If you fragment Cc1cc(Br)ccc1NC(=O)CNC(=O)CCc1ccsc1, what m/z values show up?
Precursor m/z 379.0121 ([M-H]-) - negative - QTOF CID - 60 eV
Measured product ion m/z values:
strong (>30%): 78.9196
medium (5-30%): 183.9766 222.9865
weak (<5%): 240.9994 241.0069
Ion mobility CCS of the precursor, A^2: 187.5
